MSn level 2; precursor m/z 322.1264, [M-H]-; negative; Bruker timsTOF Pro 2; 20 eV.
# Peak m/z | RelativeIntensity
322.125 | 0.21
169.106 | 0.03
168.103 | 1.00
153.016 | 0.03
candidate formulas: C17H19F2NO3 (+1.2 ppm), C7H20F3N7O2S (-4.5 ppm), C13H26NO4PS (+5.1 ppm), C9H18FN7O5 (-5.2 ppm), C12H22FN3O4S (+6.7 ppm); 37 CHNOPSFCl formulas within 10 ppm
formula: C17H19F2NO3
fragments: 168.103 C9H14NO2-; 153.016 C8H3F2O-
smiles: O=C(O)C1CC2CCCCC2N1C(=O)Cc1cc(F)ccc1F
